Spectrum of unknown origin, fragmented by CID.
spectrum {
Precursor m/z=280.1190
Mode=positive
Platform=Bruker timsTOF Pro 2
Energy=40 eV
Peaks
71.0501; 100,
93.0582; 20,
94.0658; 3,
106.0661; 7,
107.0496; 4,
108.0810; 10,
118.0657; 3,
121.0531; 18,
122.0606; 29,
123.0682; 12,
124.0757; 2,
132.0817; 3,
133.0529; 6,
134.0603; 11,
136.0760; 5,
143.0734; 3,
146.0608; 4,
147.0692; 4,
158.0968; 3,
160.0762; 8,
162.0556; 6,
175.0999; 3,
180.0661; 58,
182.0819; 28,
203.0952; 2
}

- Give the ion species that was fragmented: [M+H]+
- Identify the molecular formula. C14H17NO5
- SMILES: Cc1cc(OCC(=O)O)ccc1NC(=O)C1CCCO1
